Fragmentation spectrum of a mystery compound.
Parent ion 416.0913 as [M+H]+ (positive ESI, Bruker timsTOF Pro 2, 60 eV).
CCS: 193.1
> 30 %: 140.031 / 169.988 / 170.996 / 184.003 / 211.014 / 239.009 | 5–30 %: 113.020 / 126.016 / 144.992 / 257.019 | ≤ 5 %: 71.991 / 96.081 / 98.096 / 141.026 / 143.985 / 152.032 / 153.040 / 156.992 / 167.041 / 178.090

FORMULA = C17H19F2N3O3S2
SMILES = CS(=O)(=O)CC1CCN(C(=O)c2csc(Nc3cc(F)cc(F)c3)n2)CC1
